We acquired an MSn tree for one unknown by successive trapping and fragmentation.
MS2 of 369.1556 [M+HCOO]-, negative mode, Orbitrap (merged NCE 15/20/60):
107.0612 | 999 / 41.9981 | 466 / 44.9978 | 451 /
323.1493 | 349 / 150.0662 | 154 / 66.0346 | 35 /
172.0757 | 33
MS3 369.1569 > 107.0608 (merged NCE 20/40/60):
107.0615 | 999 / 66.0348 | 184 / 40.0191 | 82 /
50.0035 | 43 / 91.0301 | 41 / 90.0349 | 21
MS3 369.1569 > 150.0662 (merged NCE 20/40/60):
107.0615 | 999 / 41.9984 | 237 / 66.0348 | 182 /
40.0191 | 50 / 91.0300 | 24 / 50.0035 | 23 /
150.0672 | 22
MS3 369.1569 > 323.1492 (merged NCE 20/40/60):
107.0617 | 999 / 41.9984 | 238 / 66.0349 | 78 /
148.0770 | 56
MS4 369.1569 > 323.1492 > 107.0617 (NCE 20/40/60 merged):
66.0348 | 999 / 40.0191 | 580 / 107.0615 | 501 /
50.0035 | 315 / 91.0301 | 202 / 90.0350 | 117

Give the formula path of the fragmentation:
C19H21N4O4- -(C13H14N2O4)-> C6H7N2-
C19H21N4O4- -(C12H13NO3)-> C7H8N3O-
C19H21N4O4- -(CH2O2)-> C18H19N4O2- -(C12H12N2O2)-> C6H7N2-
What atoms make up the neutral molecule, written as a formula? C18H20N4O2. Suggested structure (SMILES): Cc1ccc(N2CC(NC(=O)Nc3cccc(C)n3)CC2=O)cc1.
